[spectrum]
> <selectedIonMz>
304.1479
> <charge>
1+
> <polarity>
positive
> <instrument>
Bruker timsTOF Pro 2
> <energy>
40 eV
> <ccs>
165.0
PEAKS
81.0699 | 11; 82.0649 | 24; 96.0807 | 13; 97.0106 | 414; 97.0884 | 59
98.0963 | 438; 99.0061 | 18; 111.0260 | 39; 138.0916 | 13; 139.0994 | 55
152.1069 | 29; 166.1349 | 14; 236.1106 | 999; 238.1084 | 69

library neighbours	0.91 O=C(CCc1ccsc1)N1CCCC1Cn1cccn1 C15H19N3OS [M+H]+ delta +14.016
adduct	[M+H]+
candidate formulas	C16H21N3OS (+0.3 ppm), C14H23FNO3P (+2.2 ppm), C15H26ClNOS (-5.7 ppm), C17H22NO2P (+6.0 ppm), C18H19F2NO (-9.4 ppm); 28 CHNOPSFCl formulas within 10 ppm
formula	C16H21N3OS
fragments	236.1106 C13H18NOS+; 139.0994 C8H13NO+; 98.0963 C6H12N+; 97.0884 C6H11N+; 97.0106 C5H5S+
groups	amide; piperidine; thiophene; pyrazole
smiles	c1cc(CCC(=O)N2CCCCC2Cn2cccn2)cs1
